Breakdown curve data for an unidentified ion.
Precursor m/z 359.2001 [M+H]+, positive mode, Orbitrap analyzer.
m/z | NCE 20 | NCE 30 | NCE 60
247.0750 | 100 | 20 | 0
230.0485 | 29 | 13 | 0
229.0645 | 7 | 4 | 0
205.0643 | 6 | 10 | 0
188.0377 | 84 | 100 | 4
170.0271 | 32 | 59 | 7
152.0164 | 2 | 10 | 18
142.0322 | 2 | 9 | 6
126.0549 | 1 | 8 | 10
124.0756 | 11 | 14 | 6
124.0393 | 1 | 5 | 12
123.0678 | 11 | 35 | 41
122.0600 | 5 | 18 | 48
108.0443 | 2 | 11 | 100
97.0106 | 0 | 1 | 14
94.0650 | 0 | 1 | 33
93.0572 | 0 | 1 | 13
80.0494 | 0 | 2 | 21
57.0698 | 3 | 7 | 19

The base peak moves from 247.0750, C9H15N2O4S+, at the lowest energy to 108.0443, C6H6NO+, at the highest.
1. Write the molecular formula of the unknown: C17H30N2O4S
2. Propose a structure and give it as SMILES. CC(C)(C)CC(C)(C)NC(=O)C1CCS(=O)(=O)C12CN(C(C)=O)C2
